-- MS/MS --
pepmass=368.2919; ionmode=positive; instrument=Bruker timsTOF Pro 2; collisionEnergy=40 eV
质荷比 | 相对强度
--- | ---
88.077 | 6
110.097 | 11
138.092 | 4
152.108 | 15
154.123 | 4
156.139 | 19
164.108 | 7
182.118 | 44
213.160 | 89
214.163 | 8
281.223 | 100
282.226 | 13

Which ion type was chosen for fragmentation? [M+H]+. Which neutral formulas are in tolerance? C20H37N3O3 (+3.1 ppm), C18H39F2N3S (+3.7 ppm), C14H38N7O2P (+5.9 ppm); 14 CHNOPSFCl formulas within 10 ppm. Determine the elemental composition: C20H37N3O3. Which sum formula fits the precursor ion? C20H38N3O3+. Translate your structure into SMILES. CC(C)CC(CNC(=O)N1CCCC2(CCOCC2)C1)N1CCOCC1.
